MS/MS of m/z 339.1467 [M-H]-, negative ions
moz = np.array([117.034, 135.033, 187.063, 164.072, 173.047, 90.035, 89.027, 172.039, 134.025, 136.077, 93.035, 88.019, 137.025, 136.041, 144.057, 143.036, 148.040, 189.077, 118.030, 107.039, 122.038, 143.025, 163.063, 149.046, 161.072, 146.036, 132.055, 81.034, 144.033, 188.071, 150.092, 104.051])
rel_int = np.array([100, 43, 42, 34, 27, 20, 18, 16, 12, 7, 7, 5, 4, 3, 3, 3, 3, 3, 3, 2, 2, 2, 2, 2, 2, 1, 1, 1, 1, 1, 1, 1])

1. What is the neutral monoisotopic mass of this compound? 340.1535
2. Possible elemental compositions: C18H20N4O3 (+1.3 ppm), C15H27ClF2N2S (-3.5 ppm), C14H24F3N2O2P (+3.6 ppm), C15H26F2O4S (+5.8 ppm), C11H25N4O6P (+8.2 ppm); 51 CHNOPSFCl formulas within 10 ppm
3. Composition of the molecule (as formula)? C18H20N4O3
4. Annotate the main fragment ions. 187.063 C9H7N4O-; 164.072 C9H10NO2-; 117.034 C8H5O-
5. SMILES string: CCN(Cc1ccc(OC)c(OC)c1)C(=O)c1ccc2[nH]nnc2c1
6. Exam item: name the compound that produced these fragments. N-[(3,4-dimethoxyphenyl)methyl]-N-ethyl-1H-1,2,3-benzotriazole-5-carboxamide
7. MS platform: Bruker timsTOF Pro 2
8. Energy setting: 60 eV
9. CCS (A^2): 182.5
